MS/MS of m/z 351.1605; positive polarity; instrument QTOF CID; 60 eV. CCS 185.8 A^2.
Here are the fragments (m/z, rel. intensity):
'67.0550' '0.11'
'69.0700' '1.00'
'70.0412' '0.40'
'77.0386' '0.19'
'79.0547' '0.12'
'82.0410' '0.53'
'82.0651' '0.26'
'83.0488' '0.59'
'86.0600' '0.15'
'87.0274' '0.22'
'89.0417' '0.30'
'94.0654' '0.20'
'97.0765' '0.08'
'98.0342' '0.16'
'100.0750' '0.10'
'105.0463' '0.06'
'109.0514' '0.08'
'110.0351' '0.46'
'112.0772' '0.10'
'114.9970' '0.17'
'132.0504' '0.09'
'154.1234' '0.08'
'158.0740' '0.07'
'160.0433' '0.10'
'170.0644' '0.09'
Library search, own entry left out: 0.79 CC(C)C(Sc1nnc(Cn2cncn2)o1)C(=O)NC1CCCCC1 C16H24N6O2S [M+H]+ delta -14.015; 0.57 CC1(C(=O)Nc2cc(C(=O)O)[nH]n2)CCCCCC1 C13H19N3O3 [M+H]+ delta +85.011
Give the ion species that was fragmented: [M+H]+
Formula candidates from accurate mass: C9H21F3N6O5 (+1.9 ppm), C15H22N6O2S (+2.1 ppm), C13H27N4O3PS (-2.6 ppm), C22H23ClN2 (-5.0 ppm); 67 CHNOPSFCl formulas within 10 ppm
What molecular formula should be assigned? C15H22N6O2S
For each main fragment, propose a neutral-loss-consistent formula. 83.0488 C5H7O+, 82.0410 C3H4N3+, 69.0700 C5H9+
Which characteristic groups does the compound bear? amide, thioether
Structure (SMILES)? n1cncn1Cc1nnc(SC(C(=O)NC2CCCC2)C(C)C)o1
